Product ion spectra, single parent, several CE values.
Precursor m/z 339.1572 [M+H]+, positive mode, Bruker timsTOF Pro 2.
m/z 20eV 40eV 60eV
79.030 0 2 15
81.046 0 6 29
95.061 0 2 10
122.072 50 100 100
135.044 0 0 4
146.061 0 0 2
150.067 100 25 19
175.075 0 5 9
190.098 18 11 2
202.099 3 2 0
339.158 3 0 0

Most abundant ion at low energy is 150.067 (C7H8N3O+); at high energy it is 122.072 (C6H8N3+).
Exercise: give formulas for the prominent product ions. 190.098 C10H12N3O+; 150.067 C7H8N3O+; 122.072 C6H8N3+; 81.046 C4H5N2+; 79.030 C4H3N2+
MolecularFormula: C17H18N6O2
Write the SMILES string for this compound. COc1ccccc1-c1cc(NC(=O)CN(C)c2cnccn2)[nH]n1
